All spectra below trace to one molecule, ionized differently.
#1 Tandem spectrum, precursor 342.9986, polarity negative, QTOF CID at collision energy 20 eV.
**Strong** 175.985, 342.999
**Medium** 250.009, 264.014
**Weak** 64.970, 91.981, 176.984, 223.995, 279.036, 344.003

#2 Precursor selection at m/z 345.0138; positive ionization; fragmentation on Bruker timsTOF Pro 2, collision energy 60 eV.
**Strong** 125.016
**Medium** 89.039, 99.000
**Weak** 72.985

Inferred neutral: 344.0059 from 342.9986 as [M-H]-, 344.0065 from 345.0138 as [M+H]+
Best-fit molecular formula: C13H13ClN2O3S2
Major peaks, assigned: from the [M+H]+ precursor, 125.016 C7H6Cl+, 89.039 C7H5+
What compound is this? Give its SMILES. c1c(Cl)cccc1CNC(=O)c1cc(S(=O)(=O)NC)cs1
What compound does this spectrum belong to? N-[(3-chlorophenyl)methyl]-4-(methylsulfamoyl)thiophene-2-carboxamide
